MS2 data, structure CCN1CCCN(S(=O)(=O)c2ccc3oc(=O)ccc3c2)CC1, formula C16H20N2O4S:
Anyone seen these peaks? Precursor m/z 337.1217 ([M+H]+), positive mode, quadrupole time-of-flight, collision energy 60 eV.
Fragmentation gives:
strong (>30%): 71.073 72.081 82.066 84.081 86.097 89.039 113.108 117.034
CCS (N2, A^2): 178.0
